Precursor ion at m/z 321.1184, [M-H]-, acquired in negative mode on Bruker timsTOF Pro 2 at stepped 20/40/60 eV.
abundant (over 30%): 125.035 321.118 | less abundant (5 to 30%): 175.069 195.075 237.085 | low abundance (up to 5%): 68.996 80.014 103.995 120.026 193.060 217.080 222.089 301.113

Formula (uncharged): C12H17F3N4O3
Annotate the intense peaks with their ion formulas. 237.085 C9H12F3N2O2-, 195.075 C7H10F3N2O-, 175.069 C7H9F2N2O-, 125.035 C5H5N2O2-
Proposed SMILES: Cc1noc(C2CN(CC(=O)NCC(F)(F)F)CC(C)O2)n1
